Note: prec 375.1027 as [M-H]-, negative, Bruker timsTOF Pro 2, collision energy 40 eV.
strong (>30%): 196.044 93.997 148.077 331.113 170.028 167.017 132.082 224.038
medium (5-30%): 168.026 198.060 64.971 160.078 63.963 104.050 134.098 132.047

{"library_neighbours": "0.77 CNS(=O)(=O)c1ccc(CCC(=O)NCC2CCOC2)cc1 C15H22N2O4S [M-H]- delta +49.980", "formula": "C18H20N2O5S", "fragments": "196.044 C9H10NO2S-, 148.077 C9H10NO-, 93.997 CH4NO2S-", "smiles": "CNS(=O)(=O)c1ccc(CCC(=O)NCc2ccc(C(=O)O)cc2)cc1"}
